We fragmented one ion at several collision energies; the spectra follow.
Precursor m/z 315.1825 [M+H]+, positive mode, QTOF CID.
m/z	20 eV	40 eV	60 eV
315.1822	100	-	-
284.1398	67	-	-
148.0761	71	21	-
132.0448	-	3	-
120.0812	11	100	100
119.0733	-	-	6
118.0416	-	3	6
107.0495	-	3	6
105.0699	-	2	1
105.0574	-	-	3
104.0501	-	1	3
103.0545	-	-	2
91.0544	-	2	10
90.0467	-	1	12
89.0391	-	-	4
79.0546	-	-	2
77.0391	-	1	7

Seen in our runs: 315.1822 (C17H23N4O2+) tops the low-energy scan, 120.0812 (C8H10N+) tops the high-energy scan.
Fragments	284.1398 C16H18N3O2+, 148.0761 C9H10NO+, 120.0812 C8H10N+, 91.0544 C7H7+, 90.0467 C7H6+
Formula	C17H22N4O2
Smiles	CNC(=O)c1ccc(CNc2nnc(CC3CCCC3)o2)cc1
